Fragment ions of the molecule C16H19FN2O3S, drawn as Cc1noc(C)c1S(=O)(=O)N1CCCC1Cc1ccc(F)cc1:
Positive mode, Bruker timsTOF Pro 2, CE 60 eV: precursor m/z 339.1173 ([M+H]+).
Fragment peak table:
(70.065, 55) <C4H8N+>
(83.030, 120)
(97.052, 47) <C5H7NO+>
(98.059, 24) <C5H8NO+>
(109.046, 1000) <C7H6F+>
(115.055, 113)
(117.996, 241)
(123.061, 27) <C8H8F+>
(133.046, 67) <C9H6F+>
(135.061, 133) <C9H8F+>
(146.054, 29) <C10H7F+>
(147.061, 40) <C10H8F+>
(160.007, 45) <C5H6NO3S+>
CCS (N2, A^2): 164.5
